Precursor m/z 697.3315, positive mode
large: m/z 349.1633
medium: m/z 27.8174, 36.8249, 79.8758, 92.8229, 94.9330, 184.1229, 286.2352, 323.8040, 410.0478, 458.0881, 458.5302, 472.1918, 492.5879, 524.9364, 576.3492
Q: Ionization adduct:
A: [2M+H]+
Q: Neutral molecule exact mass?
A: 348.1620
Q: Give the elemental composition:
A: C17H24N4O2S
Q: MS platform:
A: Bruker timsTOF Pro 2
Q: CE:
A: 40 eV
Q: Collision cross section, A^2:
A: 249.8
